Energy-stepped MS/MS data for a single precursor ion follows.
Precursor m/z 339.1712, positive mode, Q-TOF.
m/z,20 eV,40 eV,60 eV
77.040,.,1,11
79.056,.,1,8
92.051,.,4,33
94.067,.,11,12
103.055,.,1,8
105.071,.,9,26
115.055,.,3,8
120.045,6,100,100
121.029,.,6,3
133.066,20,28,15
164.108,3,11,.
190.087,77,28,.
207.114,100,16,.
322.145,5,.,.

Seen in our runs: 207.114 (C11H15N2O2+) tops the low-energy scan, 120.045 (C7H6NO+) tops the high-energy scan.
Precursor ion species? [M+H]+. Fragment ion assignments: 207.114 C11H15N2O2+, 190.087 C11H12NO2+, 164.108 C10H14NO+, 133.066 C9H9O+, 120.045 C7H6NO+, 105.071 C8H9+, 94.067 C6H8N+, 92.051 C6H6N+. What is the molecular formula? C20H22N2O3. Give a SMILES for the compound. CC(C)C(=O)Nc1ccc(C(=O)NC2c3ccccc3CC2O)cc1. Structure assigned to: N-(2-hydroxy-2,3-dihydro-1H-inden-1-yl)-4-(2-methylpropanamido)benzamide.
